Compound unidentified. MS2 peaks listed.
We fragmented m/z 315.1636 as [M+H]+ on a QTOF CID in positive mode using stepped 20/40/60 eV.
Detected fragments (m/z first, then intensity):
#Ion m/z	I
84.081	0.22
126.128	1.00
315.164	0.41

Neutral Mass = 314.1561
Fragments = 126.128 C8H16N+, 84.081 C5H10N+
Formula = C16H24ClFN2O
Rdbe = 5
Groups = alcohol, secondary amine, tertiary amine, benzene ring, piperidine, aryl fluoride, aryl chloride
Name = 2-(4-chloro-3-fluorophenyl)-2-{[1-(propan-2-yl)piperidin-4-yl]amino}ethan-1-ol
Smiles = CC(C)N1CCC(NC(CO)c2ccc(Cl)c(F)c2)CC1
